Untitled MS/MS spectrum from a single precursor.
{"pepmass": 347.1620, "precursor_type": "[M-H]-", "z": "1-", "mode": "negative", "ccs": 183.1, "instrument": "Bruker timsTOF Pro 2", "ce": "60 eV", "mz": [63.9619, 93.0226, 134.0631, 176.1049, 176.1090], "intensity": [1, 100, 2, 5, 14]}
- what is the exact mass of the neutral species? 348.1685
- Which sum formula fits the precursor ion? C18H23N2O5-
- Major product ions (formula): 176.1090 C11H14NO-; 93.0226 C5H3NO-
- Peak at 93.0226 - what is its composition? C5H3NO-
- Mass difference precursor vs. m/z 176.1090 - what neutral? C7H9NO4
- Formula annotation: C18H24N2O5
- Calculate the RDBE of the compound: 8
- Substructures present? carboxylic acid; amide; pyridine; morpholine
- SMILES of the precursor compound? O=C(O)CC1COCCN1C(=O)c1ccnc(OC2CCCCC2)c1
